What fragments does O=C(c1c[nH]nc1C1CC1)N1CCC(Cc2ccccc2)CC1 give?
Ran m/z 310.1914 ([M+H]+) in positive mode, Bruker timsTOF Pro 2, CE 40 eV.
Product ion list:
80.050 25
82.065 3
91.055 30
107.061 37
109.040 6
117.071 11
119.061 3
129.071 2
131.086 5
135.056 100
137.072 8
174.129 10
176.144 33
310.192 4
Ion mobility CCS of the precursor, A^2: 180.3
